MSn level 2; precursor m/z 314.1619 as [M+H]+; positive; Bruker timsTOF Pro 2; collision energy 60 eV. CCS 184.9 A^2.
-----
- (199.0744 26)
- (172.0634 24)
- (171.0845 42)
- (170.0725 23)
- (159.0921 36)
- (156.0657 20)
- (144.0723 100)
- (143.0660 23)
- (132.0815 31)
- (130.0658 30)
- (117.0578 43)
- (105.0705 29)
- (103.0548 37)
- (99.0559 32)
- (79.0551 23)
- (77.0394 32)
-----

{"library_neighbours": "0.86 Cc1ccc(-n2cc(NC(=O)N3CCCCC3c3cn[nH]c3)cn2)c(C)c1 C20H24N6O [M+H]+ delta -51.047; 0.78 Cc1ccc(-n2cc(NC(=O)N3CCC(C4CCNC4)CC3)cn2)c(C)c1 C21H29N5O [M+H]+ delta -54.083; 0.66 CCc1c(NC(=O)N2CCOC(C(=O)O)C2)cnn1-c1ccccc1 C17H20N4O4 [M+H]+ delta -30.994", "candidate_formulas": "C16H19N5O2 (+2.4 ppm), C15H24ClN3O2 (-3.5 ppm), C14H29Cl2NO2 (-9.3 ppm); 28 CHNOPSFCl formulas within 10 ppm", "formula": "C16H19N5O2", "diagnostic_ions": "77.0394 = phenyl", "smiles": "Cc1ccc(-n2cc(NC(=O)N3CCNC(=O)C3)cn2)c(C)c1"}
